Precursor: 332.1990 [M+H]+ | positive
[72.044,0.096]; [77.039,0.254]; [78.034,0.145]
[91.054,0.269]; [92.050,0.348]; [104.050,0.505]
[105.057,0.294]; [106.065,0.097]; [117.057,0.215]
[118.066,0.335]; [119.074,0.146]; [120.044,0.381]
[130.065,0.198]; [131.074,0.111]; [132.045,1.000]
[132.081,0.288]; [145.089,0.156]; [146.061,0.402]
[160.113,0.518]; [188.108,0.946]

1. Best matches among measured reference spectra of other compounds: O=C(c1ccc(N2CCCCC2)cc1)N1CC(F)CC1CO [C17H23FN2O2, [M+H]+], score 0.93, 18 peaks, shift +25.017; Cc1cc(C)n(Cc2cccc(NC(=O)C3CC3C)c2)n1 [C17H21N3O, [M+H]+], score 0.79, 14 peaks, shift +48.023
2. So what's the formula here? C18H25N3O3
3. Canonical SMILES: COC1CC(C(N)=O)N(C(=O)c2ccc(N3CCCCC3)cc2)C1
4. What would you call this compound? (2S,4S)-4-methoxy-1-[4-(piperidin-1-yl)benzoyl]pyrrolidine-2-carboxamide
5. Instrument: Bruker timsTOF Pro 2
6. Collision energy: 60 eV
7. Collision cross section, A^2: 183.7
